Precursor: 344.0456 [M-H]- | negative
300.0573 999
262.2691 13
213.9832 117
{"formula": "C15H17Cl2NO4", "smiles": "CC(NC(=O)C1CCCOC1)(C(=O)O)c1ccc(Cl)c(Cl)c1", "instrument": "Bruker timsTOF Pro 2", "collision_energy": "20 eV", "ccs": "260.4"}
